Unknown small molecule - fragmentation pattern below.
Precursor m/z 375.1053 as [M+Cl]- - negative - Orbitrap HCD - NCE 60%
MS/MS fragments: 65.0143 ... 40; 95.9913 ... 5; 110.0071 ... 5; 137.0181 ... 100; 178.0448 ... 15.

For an [M+Cl]- ion, the uncharged species has mass 375.1053 - 34.9694 = 340.1359 Da.
31 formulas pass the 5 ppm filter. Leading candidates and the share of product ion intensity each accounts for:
C18H20N4OS +0.3 ppm, 100%
C15H21FN4O2S -3.0 ppm, 100%
C11H17FN10S +4.9 ppm, 100%
Tied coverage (C18H20N4OS / C11H17FN10S). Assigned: C18H20N4OS | +0.3 ppm | RDBE 11
The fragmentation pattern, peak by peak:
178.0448 C8H8N3S-, loss of C10H12ClNO
110.0071 C5H4NS-, loss of C13H16ClN3O
95.9913 C4H2NS-, loss of C14H18ClN3O
65.0143 C3HN2-, loss of C15H19ClN2OS
Fragmentation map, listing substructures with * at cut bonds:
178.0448 *c1cc(-c2sc(C)nc2C)[nH]n1
110.0071 *c1sc(C)nc1C
65.0143 *c1cc(*)[nH]n1
These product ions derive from Cc1nc(C)c(-c2cc(C(=O)NCCCc3ccccc3)n[nH]2)s1, molecular formula C18H20N4OS.
